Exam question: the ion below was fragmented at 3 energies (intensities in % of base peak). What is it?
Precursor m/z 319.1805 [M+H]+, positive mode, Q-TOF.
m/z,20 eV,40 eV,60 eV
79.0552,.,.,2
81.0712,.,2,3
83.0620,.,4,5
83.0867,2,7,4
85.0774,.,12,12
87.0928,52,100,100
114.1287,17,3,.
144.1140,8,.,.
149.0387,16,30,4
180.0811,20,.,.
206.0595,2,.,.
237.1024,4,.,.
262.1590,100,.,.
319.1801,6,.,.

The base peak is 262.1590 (C11H24N3O2S+) when the collision energy is low and 87.0928 (C4H11N2+) when it is high.
FRAGMENTS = 262.1590 C11H24N3O2S+, 114.1287 C7H16N+, 87.0928 C4H11N2+, 85.0774 C4H9N2+
FORMULA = C13H26N4O3S
SMILES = CNC(=O)N1CCN(S(=O)(=O)N(C)C2CCCCC2)CC1
